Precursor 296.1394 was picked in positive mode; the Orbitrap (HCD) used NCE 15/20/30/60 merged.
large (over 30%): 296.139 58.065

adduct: [M+H]+
formula: C17H17N3O2
class: Organoheterocyclic compounds > Quinolines and derivatives > Benzoquinolines
groups: amide, tertiary amine, benzene ring, pyridine
smiles: O=c1[nH]c2ccc(NC(=O)CN(C)C)cc2c2ccccc12
name: PJ34
